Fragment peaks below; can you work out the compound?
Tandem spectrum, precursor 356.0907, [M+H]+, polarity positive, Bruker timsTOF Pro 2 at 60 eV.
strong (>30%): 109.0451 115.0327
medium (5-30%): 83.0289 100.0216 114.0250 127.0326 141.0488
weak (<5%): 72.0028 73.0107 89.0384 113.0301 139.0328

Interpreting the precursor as [M+H]+ gives M = 356.0907 - 1.0073, i.e. 355.0834 Da.
Formula: C15H18FN3O2S2, +2.8 ppm, RDBE 8 (one of 108 candidates at 10 ppm).
Breaking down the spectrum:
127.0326 C5H7N2S+, loss of C10H12FNO2S
115.0327 C4H7N2S+, loss of C11H12FNO2S
114.0250 C4H6N2S+, loss of C11H13FNO2S
109.0451 C7H6F+, loss of C8H13N3O2S2; fluorobenzyl
100.0216 C4H6NS+, loss of C11H13FN2O2S
Observed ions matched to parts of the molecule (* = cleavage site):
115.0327 *N(*)c1nc(C)cs1
114.0250 *N(*)c1nc(C)cs1
109.0451 *Cc1cccc(F)c1
100.0216 *c1nc(C)cs1
So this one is 1-[(3-fluorophenyl)methanesulfonyl]-4-(4-methyl-1,3-thiazol-2-yl)piperazine, C15H18FN3O2S2, with SMILES c1cc(F)cc(CS(=O)(=O)N2CCN(c3nc(C)cs3)CC2)c1.
